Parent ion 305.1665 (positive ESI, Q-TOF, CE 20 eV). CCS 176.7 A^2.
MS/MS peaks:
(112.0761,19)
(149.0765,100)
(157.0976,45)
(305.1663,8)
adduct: [M+H]+
formula: C17H21FN2O2
smiles: O=C(NC1CCCc2cc(F)ccc21)C1CCCC(=O)N1C
name: N-[(1S)-6-fluoro-1,2,3,4-tetrahydronaphthalen-1-yl]-1-methyl-6-oxopiperidine-2-carboxamide
